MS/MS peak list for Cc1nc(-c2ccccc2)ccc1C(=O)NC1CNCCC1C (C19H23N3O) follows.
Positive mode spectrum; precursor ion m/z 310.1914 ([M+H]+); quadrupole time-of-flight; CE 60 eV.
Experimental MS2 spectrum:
Major [over 30%]: [141.070, 167.073, 168.081, 153.058, 115.055]
Moderate [5 to 30%]: [151.055, 128.062, 166.066, 140.050, 91.054]
Minor [up to 5%]: [196.076, 98.097]
